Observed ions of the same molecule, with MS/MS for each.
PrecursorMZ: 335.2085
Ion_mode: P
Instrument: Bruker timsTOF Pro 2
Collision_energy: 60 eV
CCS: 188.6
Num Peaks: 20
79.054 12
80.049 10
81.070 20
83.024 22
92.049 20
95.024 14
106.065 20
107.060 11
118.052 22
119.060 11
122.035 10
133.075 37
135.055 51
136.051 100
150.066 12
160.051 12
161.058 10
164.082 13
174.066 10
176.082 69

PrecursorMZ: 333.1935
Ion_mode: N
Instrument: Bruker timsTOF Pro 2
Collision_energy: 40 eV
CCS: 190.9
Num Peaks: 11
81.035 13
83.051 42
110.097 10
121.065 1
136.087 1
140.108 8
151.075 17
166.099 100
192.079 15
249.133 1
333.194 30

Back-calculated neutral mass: 334.2012 from 335.2085 as [M+H]+, 334.2008 from 333.1935 as [M-H]-.
1. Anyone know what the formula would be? C17H26N4O3
2. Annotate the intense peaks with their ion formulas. from the [M-H]- precursor, 192.079 C9H10N3O2-, 166.099 C8H12N3O-, 151.075 C9H11O2-, 83.051 C5H7O-, 81.035 C5H5O-
3. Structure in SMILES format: Cn1nc(C2CCCO2)cc1NC(=O)N1CCOC2(CCCC2)C1
